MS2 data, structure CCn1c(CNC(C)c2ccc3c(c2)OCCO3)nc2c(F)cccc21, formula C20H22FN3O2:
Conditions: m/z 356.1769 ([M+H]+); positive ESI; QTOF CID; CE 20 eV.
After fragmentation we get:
STRONG: 163.0762 194.1095. MEDIUM: 177.0828.
Collision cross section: 174.5
